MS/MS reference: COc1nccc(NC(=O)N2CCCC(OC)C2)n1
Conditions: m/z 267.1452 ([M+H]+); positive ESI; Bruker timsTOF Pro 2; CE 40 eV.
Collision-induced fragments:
- Intense (over 30%): 152.046,108.056
- Moderate (5 to 30%): 142.087,127.051,110.061,109.040,84.081,82.066,70.066
- Faint (up to 5%): 116.108,114.092,98.098,97.065,96.081,82.029
Ion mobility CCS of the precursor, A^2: 159.5
